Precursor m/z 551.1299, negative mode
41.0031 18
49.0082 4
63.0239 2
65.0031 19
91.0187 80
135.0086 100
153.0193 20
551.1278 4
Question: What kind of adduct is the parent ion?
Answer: [M-H]-
Question: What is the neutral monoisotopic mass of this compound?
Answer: 552.1376
Question: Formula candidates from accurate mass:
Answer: C16H29Cl2F6N6O2P (+0.2 ppm), C28H23ClF2N4O4 (-0.7 ppm), C16H26F2N4O15 (+1.6 ppm), C20H24N8O9S (-2.8 ppm), C20H29N2O14P (+2.8 ppm); 368 CHNOPSFCl formulas within 5 ppm
Question: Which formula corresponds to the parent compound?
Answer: C28H23ClF2N4O4
Question: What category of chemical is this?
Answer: Benzenoids > Benzene and substituted derivatives > Anilides
Question: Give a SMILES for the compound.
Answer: Cc1cnc(Cl)nc1-c1ccc(N(Cc2ccc(CNC(=O)C(F)F)cc2)C(=O)c2ccc(O)cc2O)cc1
Question: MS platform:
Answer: Orbitrap ID-X, MSn scans merged into one pseudo-MS2
Question: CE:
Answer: stepped or merged NCE 15/20/40/60
